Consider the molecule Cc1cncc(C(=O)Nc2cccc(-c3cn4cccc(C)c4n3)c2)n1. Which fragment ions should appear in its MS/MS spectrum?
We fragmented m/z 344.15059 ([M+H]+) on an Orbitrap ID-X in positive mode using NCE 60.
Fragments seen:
FAINT [<5%]:
93.04434 326.14014
MODERATE [5-30%]:
66.03348 95.05995 111.05487 207.09143
INTENSE [>30%]:
250.09732
